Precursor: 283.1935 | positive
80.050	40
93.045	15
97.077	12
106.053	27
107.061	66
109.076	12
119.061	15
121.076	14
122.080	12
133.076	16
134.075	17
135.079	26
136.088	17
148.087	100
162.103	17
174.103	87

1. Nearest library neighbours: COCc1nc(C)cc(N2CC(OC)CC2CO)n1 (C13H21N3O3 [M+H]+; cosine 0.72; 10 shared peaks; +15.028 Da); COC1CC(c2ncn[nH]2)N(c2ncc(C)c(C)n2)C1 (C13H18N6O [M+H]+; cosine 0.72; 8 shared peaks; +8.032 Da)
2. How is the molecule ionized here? [M+H]+
3. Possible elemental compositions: C14H23FN4O (+2.2 ppm), C12H28FN2O2P (-3.6 ppm), C13H28ClFN2O (-4.2 ppm), C14H26N4S (-5.6 ppm), C9H26N6O2S (+8.6 ppm); 11 CHNOPSFCl formulas within 10 ppm
4. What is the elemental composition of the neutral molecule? C14H23FN4O
5. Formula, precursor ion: C14H24FN4O+
6. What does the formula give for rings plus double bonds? 5
7. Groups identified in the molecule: methoxy, tertiary amine, piperazine, pyrimidine
8. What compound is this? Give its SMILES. COCc1nc(C)cc(N2CCN(CCCF)CC2)n1
9. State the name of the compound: 4-[4-(3-fluoropropyl)piperazin-1-yl]-2-(methoxymethyl)-6-methylpyrimidine
10. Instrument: Bruker timsTOF Pro 2
11. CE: 60 eV
12. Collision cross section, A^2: 172.5
